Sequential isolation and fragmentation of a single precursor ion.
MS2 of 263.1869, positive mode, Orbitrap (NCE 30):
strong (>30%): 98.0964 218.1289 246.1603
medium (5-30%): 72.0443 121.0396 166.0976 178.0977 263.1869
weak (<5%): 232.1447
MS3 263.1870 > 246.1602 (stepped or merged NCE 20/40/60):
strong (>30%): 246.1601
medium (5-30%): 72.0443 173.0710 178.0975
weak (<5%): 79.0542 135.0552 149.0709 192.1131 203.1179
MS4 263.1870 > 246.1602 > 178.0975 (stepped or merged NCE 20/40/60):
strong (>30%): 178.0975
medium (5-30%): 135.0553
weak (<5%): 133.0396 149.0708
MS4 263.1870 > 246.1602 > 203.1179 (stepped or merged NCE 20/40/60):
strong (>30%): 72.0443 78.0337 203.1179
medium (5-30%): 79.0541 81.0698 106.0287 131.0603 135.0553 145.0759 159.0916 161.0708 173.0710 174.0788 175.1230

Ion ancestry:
C14H23N4O+ -(H3N)-> C14H20N3O+ -(C5H8)-> C9H12N3O+
C14H23N4O+ -(H3N)-> C14H20N3O+ -(C2H5N)-> C12H15N2O+
Q: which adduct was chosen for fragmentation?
[M+H]+
Q: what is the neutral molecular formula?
C14H22N4O
Annotation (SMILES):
C(N)CC1CCN(c2ccc(C(=O)N(C)C)cn2)C1
